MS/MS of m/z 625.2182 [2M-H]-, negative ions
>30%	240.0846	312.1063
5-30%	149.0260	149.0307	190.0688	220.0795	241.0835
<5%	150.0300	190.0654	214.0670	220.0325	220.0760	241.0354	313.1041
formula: C15H17F2NO4
name: 3-{N-[(2,3-difluorophenyl)methyl]-1-(oxolan-2-yl)formamido}propanoic acid
smiles: O=C(O)CCN(Cc1cccc(F)c1F)C(=O)C1CCCO1
instrument: Bruker timsTOF Pro 2
collision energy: 40 eV
ccs: 239.7
